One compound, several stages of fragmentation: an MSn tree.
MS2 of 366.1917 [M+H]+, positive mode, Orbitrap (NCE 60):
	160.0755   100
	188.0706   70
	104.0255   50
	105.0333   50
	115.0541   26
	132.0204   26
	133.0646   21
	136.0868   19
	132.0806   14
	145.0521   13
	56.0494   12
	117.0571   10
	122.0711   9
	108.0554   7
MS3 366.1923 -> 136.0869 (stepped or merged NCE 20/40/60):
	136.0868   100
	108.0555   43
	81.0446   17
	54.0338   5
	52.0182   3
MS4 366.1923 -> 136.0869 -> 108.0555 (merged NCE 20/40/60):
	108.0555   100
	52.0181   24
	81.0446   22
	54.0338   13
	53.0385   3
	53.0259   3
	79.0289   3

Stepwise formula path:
C20H24N5O2+ -(C13H14N2O2)-> C7H10N3+ -(C2H4)-> C5H6N3+
What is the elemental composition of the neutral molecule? C20H23N5O2. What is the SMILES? O=C(NC1CC1)c1ccc(C(=O)N2CCCN(c3cccnn3)CC2)cc1. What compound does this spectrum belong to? N-cyclopropyl-4-[4-(pyridazin-3-yl)-1,4-diazepane-1-carbonyl]benzamide.
